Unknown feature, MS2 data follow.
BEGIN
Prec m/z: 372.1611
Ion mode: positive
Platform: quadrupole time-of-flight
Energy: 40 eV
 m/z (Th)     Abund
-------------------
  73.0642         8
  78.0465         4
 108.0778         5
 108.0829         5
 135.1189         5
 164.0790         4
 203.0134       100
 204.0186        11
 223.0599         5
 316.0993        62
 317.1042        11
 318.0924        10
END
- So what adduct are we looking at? [M+Na]+
- State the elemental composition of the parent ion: C19H27NNaO3S+
- m/z 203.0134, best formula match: C9H8NaO2S+
- Formula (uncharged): C19H27NO3S
- Which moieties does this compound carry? ester, amide, thioether, benzene ring
- Write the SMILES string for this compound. CC(C)CC(NC(=O)C1Cc2ccccc2S1)C(=O)OC(C)(C)C
